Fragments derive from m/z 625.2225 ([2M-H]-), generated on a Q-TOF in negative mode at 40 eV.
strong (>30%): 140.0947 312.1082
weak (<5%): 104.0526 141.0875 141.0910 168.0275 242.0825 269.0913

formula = C13H14F3N5O
precursor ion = C26H27F6N10O2-
name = N-[1-(1H-1,2,3,4-tetrazol-5-yl)butyl]-2-(2,4,5-trifluorophenyl)acetamide
smiles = CCCC(NC(=O)Cc1cc(F)c(F)cc1F)c1nnn[nH]1
